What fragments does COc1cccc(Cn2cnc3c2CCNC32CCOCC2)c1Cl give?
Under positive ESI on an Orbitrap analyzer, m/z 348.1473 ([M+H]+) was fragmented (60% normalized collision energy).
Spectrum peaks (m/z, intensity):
91.0540 ... 94 (C7H7+) | 105.0333 ... 193 (C7H5O+) | 125.0151 ... 203 (C7H6Cl+) | 133.0759 ... 33 (C8H9N2+) | 135.0916 ... 31 (C8H11N2+) | 143.0258 ... 25 (C7H8ClO+) | 145.0760 ... 31 (C9H9N2+) | 155.0258 ... 999 (C8H8ClO+)
